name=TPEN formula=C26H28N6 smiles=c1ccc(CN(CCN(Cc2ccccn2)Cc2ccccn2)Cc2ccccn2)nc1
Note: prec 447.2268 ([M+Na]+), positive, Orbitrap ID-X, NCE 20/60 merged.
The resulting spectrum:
(143.0579,100);
(447.2267,69);
(263.1265,14);
(354.1688,9);
(129.0422,6);
(157.0735,4);
(142.0501,4);
(170.0689,3);
(261.1108,3);
(220.0847,2)
